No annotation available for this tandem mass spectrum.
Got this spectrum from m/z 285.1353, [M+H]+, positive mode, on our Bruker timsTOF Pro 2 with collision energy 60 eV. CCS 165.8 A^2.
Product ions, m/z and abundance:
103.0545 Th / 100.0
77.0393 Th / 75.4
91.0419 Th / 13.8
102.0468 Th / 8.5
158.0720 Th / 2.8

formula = C15H16N4O2
smiles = CC1(C)CC(=O)N(Cc2cnn(-c3ccccc3)n2)C1=O
name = 3,3-dimethyl-1-[(2-phenyl-2H-1,2,3-triazol-4-yl)methyl]pyrrolidine-2,5-dione
